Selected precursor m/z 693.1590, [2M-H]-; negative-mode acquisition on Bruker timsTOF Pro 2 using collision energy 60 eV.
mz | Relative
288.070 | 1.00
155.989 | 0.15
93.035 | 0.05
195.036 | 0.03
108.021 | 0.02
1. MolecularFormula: C17H17NO5S
2. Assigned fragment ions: 288.070 C15H14NO3S-; 155.989 C6H4O3S-; 93.035 C6H5O-
3. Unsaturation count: 10
4. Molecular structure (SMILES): O=C(O)COc1ccc(S(=O)(=O)Nc2ccc3c(c2)CCC3)cc1
5. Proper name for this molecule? 2-{4-[(2,3-dihydro-1H-inden-5-yl)sulfamoyl]phenoxy}acetic acid
